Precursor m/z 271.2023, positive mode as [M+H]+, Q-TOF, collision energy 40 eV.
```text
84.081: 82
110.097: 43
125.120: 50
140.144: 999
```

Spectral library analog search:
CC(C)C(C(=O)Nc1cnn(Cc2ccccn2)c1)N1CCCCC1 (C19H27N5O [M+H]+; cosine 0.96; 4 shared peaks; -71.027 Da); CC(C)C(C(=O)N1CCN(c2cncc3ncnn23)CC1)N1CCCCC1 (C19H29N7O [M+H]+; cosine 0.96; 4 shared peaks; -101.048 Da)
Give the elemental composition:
C14H26N2O3
Major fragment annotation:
140.144 C9H18N+; 125.120 C8H15N+; 110.097 C7H12N+; 84.081 C5H10N+
SMILES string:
CC(C)C(C(=O)N(C)C(C)C(=O)O)N1CCCCC1
